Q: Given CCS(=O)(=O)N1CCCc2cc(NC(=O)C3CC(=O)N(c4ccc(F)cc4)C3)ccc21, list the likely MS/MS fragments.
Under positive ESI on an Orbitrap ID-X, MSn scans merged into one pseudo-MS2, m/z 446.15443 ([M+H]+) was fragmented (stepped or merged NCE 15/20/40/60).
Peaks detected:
446.15364 14 C22H25FN3O4S+
353.15285 100
323.10570 11 C15H19N2O4S+
230.10505 35 C13H14N2O2+
229.09720 7 C13H13N2O2+
202.11004 14 C12H14N2O+
201.10224 6 C12H13N2O+
178.06623 24 C10H9FNO+
148.09935 9 C9H12N2+
147.09158 29 C9H11N2+
130.06500 6 C9H8N+
124.05553 77 C7H7FN+
